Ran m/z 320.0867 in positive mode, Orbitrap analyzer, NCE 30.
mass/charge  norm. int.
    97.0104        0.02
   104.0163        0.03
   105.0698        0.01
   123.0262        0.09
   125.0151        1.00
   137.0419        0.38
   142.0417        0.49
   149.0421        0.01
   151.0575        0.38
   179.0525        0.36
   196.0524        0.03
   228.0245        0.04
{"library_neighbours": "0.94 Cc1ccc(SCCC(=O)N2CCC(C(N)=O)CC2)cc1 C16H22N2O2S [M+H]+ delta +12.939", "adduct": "[M+H]+", "candidate_formulas": "C17H18ClNOS (-1.1 ppm), C15H14FN3O2S (+1.1 ppm), C13H16F2NO4P (+2.9 ppm); 29 CHNOPSFCl formulas within 5 ppm", "formula": "C17H18ClNOS", "fragments": "151.0575 C9H11S+; 142.0417 C7H9ClN+; 125.0151 C7H6Cl+", "groups": "amide, thioether, benzene ring, aryl chloride", "smiles": "Cc1ccc(SCCC(=O)NCc2ccccc2Cl)cc1"}
